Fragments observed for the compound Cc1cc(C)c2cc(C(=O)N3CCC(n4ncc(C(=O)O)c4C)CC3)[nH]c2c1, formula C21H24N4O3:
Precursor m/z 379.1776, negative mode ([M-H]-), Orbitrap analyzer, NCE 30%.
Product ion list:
tall [> 30 %]:
81.0459,335.1880,253.1349
medium [5–30 %]:
125.0360,379.1770
short [≤ 5 %]:
187.0882
